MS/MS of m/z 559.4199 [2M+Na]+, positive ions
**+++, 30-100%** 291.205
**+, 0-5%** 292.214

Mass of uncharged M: 268.2151. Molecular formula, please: C15H28N2O2. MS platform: Bruker timsTOF Pro 2. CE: 40 eV. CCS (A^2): 243.6.
